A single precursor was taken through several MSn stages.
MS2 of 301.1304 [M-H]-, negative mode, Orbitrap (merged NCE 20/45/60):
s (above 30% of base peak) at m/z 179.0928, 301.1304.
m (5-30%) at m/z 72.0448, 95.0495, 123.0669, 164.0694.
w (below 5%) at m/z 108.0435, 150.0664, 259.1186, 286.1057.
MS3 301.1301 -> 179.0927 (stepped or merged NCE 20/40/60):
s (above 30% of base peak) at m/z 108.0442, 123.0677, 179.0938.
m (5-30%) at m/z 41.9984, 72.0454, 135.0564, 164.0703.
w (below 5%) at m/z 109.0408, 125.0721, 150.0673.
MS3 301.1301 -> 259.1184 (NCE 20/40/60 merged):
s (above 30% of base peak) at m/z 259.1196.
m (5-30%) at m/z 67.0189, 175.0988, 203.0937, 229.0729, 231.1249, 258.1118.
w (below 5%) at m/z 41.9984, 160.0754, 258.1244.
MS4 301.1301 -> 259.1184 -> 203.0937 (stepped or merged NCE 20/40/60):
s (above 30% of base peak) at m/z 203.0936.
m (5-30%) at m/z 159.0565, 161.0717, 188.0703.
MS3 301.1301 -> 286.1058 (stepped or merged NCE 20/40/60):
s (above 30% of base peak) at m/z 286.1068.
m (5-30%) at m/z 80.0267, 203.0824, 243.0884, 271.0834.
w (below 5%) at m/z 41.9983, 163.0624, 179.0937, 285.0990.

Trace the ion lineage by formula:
C15H17N4O3- -(C7H6O2)-> C8H11N4O-
C15H17N4O3- -(C2H2O)-> C13H15N4O2- -(C3H4O)-> C10H11N4O-
C15H17N4O3- -(CH3)-> C14H14N4O3-
FORMULA: C15H18N4O3
SMILES: Cc1cc(C(=O)Nc2nn(C)c3c2CC(C)C(=O)N3)c(C)o1
